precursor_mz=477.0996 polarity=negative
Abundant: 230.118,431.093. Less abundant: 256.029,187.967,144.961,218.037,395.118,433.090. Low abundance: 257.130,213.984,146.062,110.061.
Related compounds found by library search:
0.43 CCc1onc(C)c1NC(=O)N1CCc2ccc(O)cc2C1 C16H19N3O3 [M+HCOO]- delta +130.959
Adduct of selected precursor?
[M+HCOO]-
Monoisotopic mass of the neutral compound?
432.1007
Which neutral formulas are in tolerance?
C22H22Cl2N2O3 (+1.5 ppm), C16H23Cl2N6O2P (+3.9 ppm), C20H26ClFO3S2 (+4.2 ppm); 296 CHNOPSFCl formulas within 10 ppm
What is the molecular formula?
C22H22Cl2N2O3
What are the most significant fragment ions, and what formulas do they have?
431.093 C22H21Cl2N2O3-; 256.029 C12H12Cl2NO-; 230.118 C14H16NO2-
Note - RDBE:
12
SMILES:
c12cc(CNC(=O)C3CCCN(C(=O)c4ccc(Cl)c(Cl)c4)C3)ccc1COC2
MS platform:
Bruker timsTOF Pro 2
Which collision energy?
40 eV
Collision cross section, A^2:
222.8
